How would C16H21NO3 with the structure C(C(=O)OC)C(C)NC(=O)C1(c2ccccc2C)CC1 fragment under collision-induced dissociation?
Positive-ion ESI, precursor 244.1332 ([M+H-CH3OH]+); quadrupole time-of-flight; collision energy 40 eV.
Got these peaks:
m/z;Abundance
131.086;100
129.070;17
116.062;15
115.054;5
105.070;7
91.055;69
69.033;2
Collision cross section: 153.5
